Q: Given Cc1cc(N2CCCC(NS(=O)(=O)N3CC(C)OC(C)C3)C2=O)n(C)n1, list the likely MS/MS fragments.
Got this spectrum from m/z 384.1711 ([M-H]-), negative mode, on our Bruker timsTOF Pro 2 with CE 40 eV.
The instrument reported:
  m/z (Th)        int
=====================
    63.962          4
    64.968          3
    77.965          4
    78.973          2
    91.981          9
   110.072         15
   177.114          8
   178.054        100
   193.064         75
   356.176         69
   384.170          9
Ion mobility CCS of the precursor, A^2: 194.0
